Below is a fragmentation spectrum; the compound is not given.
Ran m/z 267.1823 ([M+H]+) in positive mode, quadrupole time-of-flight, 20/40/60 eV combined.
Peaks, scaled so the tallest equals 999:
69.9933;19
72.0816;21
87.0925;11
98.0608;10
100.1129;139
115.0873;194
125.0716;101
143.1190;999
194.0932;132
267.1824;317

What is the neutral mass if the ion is [M+H]+? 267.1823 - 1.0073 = 266.1750 Da.
My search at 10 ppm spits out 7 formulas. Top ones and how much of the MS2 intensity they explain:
C10H23FN4O3 -1.5 ppm, 84%
C13H22N4O2 +2.8 ppm, 100%
C11H27N2O3P -3.4 ppm, 84%
Final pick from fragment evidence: C13H22N4O2, at +2.8 ppm, RDBE 5.
Diagnostic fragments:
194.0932 C9H12N3O2+, loss of diethylamine (C4H11N)
143.1190 C7H15N2O+, loss of C6H8N2O
125.0716 C6H9N2O+, loss of C7H14N2O
115.0873 C5H11N2O+, loss of C8H12N2O
100.1129 C6H14N+, loss of C7H9N3O2
Fragment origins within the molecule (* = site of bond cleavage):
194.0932 *CCNC(=O)c1nnc(C2(C)CC2)o1
143.1190 *C(=O)NCCN(CC)CC
125.0716 *c1nnc(C2(C)CC2)o1
100.1129 *CCN(CC)CC
All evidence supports C13H22N4O2 with the connectivity N(CCN(CC)CC)C(=O)c1nnc(C2(C)CC2)o1.
